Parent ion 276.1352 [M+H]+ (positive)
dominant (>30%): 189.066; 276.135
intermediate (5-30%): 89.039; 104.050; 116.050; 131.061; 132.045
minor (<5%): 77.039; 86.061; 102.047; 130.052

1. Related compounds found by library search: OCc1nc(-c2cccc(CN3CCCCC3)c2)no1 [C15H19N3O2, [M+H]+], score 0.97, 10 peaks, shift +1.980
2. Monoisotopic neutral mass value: 275.1270
3. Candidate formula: C14H17N3O3
4. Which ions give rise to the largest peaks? 189.066 C10H9N2O2+; 116.050 C8H6N+; 89.039 C7H5+
5. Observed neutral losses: C4H9NO (morpholine) to 189.066
6. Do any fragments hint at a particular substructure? 77.039 = phenyl
7. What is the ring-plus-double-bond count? 8
8. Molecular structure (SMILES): OCc1nc(-c2cccc(CN3CCOCC3)c2)no1
9. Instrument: Bruker timsTOF Pro 2
10. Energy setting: stepped 20/40/60 eV
11. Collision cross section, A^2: 170.9
